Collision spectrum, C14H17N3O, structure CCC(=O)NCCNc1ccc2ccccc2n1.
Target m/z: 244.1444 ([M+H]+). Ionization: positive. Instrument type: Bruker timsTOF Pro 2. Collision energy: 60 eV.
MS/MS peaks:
<peaks>
75.023 <4%>
77.039 <10%> C6H5+
100.076 <8%> C5H10NO+
101.039 <27%>
117.058 <6%>
128.050 <100%> C9H6N+
130.065 <2%> C9H8N+
145.076 <6%> C9H9N2+
171.092 <7%> C11H11N2+
</peaks>
